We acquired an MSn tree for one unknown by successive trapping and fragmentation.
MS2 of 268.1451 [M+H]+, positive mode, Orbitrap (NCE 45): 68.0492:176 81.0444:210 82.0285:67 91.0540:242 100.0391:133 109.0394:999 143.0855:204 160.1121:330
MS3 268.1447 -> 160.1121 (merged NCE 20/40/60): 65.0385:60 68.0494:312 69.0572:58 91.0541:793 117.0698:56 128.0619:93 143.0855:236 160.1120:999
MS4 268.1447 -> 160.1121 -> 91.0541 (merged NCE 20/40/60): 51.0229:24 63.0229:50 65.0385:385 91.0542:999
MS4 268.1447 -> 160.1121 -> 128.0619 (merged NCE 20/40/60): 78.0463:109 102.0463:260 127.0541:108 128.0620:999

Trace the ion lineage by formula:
C16H18N3O+ -(C5H4N2O)-> C11H14N+ -(C4H7N)-> C7H7+
C16H18N3O+ -(C5H4N2O)-> C11H14N+ -(CH6N)-> C10H8+
Question: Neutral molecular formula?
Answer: C16H17N3O
Question: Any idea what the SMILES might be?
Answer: c1(CC2CCN(C(=O)c3ccnnc3)C2)ccccc1
